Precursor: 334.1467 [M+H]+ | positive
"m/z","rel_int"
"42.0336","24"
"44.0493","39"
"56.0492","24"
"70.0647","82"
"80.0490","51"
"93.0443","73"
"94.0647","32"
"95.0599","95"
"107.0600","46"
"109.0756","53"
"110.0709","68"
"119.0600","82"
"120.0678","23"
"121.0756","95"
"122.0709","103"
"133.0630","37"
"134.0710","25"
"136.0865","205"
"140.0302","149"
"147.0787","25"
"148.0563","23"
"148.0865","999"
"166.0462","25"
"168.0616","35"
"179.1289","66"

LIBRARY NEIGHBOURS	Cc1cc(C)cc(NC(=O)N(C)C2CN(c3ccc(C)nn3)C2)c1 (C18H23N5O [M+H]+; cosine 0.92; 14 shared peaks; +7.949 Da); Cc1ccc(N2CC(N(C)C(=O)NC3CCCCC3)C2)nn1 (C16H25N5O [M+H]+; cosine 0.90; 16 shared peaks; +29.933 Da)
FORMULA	C16H17F2N5O
PRECURSOR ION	C16H18F2N5O+
SMILES	Cc1ccc(N2CC(N(C)C(=O)Nc3c(F)cccc3F)C2)nn1
INSTRUMENT	Orbitrap ID-X
COLLISION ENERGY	NCE 60
